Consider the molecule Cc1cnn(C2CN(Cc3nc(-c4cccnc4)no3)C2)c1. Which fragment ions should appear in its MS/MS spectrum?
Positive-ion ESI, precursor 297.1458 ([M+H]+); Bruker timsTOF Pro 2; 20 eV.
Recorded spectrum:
68.0495 ... 37 [C4H6N+] | 83.0602 ... 2 [C4H7N2+] | 111.0551 ... 5 | 120.0562 ... 5 [C6H6N3+] | 121.0759 ... 8 [C7H9N2+] | 132.0564 ... 28 [C7H6N3+] | 146.0717 ... 2 | 150.1033 ... 100 [C8H12N3+] | 173.0828 ... 3 [C9H9N4+] | 178.0970 ... 3 | 187.0985 ... 16 [C10H11N4+] | 193.1087 ... 3 | 215.0930 ... 26 [C11H11N4O+] | 269.1507 ... 11 [C14H17N6+] | 297.1466 ... 92 [C15H17N6O+]
CCS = 166.3
